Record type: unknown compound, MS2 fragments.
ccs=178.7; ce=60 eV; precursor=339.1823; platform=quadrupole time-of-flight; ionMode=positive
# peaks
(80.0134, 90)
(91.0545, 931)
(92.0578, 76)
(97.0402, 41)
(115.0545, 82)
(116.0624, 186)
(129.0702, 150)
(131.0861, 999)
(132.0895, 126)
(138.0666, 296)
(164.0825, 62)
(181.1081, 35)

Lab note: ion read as [M+H]+, so M = 339.1823 - 1.0073 = 338.1750 Da.
Formula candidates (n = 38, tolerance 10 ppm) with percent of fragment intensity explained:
C16H23FN4O3 -1.2 ppm, 100%
C19H22N4O2 +2.2 ppm, 100%
C12H19FN10O +6.8 ppm, 100%
Fragment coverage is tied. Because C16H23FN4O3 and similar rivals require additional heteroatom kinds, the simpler C19H22N4O2 is chosen (+2.2 ppm; RDBE 11).
Key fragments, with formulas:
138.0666 C6H8N3O+, loss of C13H15NO
131.0861 C10H11+, loss of C9H12N4O2
129.0702 C10H9+, loss of C9H14N4O2
116.0624 C9H8+, loss of C10H15N4O2
115.0545 C9H7+, loss of C10H16N4O2
91.0545 C7H7+, loss of C12H16N4O2; benzyl/tropylium
80.0134 C4H2NO+, loss of C15H21N3O
Bond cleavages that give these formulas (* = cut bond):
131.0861 *C1CCCc2ccccc21
129.0702 *C1CCCc2ccccc21
116.0624 *CCCc1ccccc1*
115.0545 *CCCc1ccccc1*
Pretty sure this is C1CN(C(=O)C2CCCc3ccccc32)CCN1c1ccc(=O)[nH]n1 - formula checks out as C19H22N4O2.
